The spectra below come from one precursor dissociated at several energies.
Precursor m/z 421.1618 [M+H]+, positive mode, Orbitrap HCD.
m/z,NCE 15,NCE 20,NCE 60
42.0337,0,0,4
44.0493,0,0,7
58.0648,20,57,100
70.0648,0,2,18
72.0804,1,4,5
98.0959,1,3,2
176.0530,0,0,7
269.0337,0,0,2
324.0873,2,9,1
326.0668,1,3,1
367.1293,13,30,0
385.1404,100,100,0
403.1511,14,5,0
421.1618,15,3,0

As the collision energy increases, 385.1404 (C21H25N2OS2+) gives way to 58.0648 (C3H8N+) as the dominant ion.
Q: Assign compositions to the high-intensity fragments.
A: 403.1511 C21H27N2O2S2+; 385.1404 C21H25N2OS2+; 367.1293 C21H23N2S2+; 70.0648 C4H8N+; 58.0648 C3H8N+
Q: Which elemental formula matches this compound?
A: C21H28N2O3S2
Q: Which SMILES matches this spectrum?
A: CN1CCC(O)(c2ccsc2C(=O)c2sccc2C2(O)CCN(C)CC2)CC1
